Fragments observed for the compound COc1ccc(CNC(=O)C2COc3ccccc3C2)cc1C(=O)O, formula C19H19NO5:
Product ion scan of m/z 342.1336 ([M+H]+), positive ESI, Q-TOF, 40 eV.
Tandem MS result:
77.039 34 C6H5+
105.034 69 C7H5O+
105.071 33 C8H9+
133.029 630 C8H5O2+
133.066 71 C9H9O+
135.045 25 C8H7O2+
164.071 59 C9H10NO2+
165.056 999 C9H9O3+
218.082 48 C12H12NO3+
324.123 97 C19H18NO4+
CCS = 179.5
